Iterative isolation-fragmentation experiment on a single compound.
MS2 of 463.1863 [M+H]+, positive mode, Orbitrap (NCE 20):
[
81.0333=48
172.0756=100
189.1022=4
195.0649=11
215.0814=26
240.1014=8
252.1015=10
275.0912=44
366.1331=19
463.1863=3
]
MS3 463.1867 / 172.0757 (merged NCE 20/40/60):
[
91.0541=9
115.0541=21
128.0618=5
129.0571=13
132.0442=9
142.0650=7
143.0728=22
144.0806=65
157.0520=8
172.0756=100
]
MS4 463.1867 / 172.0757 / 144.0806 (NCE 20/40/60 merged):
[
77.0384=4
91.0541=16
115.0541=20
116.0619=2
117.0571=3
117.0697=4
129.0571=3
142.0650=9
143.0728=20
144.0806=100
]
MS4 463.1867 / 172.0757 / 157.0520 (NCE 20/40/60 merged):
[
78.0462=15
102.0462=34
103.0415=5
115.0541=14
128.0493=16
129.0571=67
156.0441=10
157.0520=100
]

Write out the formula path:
C26H27N2O6+, minus C15H17NO5 gives C11H10NO+, minus CO gives C10H10N+
C26H27N2O6+, minus C15H17NO5 gives C11H10NO+, minus CH3 gives C10H7NO+
Formula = C26H26N2O6
Smiles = COc1cc(C(=O)N(Cc2ccco2)Cc2cc3ccc(C)cc3[nH]c2=O)cc(OC)c1OC
Name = N-(2-furylmethyl)-N-[(2-hydroxy-7-methyl-3-quinolinyl)methyl]-3,4,5-trimethoxybenzamide
